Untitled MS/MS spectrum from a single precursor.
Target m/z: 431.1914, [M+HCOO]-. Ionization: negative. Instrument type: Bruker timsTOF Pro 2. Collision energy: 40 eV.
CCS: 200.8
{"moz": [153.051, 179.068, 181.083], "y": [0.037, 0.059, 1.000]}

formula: C21H24F2N4O
smiles: O=C(NCC1CCCN1c1cccnn1)C1(c2cc(F)cc(F)c2)CCCC1
